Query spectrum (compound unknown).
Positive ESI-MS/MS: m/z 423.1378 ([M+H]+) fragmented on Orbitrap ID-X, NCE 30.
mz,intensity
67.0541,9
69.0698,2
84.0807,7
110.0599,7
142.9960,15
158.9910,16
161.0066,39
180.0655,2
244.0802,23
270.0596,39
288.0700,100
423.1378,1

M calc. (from [M+H]+): 423.1378 - 1.0073 = 422.1305 Da
Mass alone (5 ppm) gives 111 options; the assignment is C20H23FN2O5S, error -1.5 ppm, RDBE 10.
Formulas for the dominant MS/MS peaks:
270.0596 C12H13FNO3S+, loss of C8H11NO2
244.0802 C11H15FNO2S+, loss of C9H9NO3
161.0066 C6H6FO2S+, loss of C14H18N2O3
158.9910 C6H4FO2S+, loss of C14H20N2O3
142.9960 C6H4FOS+, loss of C14H20N2O4
Confirmed: COc1cccc(NC(=O)N2CCC(S(=O)(=O)c3ccc(F)cc3)CC2)c1OC (C20H23FN2O5S).
